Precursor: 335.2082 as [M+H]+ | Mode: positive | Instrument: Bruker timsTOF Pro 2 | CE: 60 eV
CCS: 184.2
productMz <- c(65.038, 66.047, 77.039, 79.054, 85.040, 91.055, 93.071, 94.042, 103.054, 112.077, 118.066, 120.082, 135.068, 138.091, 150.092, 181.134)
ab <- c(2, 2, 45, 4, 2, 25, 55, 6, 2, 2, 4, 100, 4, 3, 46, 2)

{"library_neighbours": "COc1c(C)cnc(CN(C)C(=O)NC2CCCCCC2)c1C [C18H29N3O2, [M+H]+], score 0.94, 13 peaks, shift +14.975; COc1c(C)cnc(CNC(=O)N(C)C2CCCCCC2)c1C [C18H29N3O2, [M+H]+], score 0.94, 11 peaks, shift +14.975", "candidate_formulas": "C10H26N10OS (-0.8 ppm), C17H26N4O3 (+1.3 ppm), C10H23FN10O2 (+5.9 ppm), C17H26F4N2 (-6.8 ppm), C15H25F3N4O (+8.6 ppm); 20 CHNOPSFCl formulas within 10 ppm", "formula": "C17H26N4O3", "precursor_ion": "C17H27N4O3+", "smiles": "CCN1CC(NC(=O)N(C)Cc2ncc(C)c(OC)c2C)CC1=O"}
